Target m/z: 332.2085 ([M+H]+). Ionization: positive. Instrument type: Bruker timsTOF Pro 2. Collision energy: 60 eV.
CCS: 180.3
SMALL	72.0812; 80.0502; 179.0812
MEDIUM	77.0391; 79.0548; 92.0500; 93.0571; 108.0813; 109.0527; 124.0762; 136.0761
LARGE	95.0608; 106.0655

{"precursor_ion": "C17H26N5O2+", "fragments": "136.0761 C8H10NO+; 108.0813 C7H10N+; 106.0655 C7H8N+; 95.0608 C5H7N2+; 77.0391 C6H5+", "formula": "C17H25N5O2", "groups": "methoxy; urea; pyridine; pyrazole", "name": "1-[(2-methoxy-6-methylpyridin-3-yl)methyl]-3-[(1-methyl-1H-pyrazol-4-yl)methyl]-3-propylurea", "smiles": "n1(C)cc(CN(CCC)C(=O)NCc2ccc(C)nc2OC)cn1"}
